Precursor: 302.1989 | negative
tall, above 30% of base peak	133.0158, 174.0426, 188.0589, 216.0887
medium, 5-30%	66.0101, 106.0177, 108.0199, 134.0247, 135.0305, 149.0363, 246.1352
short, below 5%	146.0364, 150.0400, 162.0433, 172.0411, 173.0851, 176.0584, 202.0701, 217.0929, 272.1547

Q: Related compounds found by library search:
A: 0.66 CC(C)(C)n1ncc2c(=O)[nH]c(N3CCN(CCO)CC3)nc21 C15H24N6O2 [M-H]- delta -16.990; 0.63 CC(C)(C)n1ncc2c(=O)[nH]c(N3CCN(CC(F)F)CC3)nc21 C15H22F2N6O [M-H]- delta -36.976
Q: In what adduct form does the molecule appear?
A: [M-H]-
Q: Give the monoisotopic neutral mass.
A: 303.2059
Q: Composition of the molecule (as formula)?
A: C16H25N5O
Q: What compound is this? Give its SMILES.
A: [nH]1c(N2CCCC(CC)C2)nc2c(cnn2C(C)(C)C)c1=O
Q: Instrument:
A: Bruker timsTOF Pro 2
Q: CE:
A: 60 eV
Q: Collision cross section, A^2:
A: 179.7
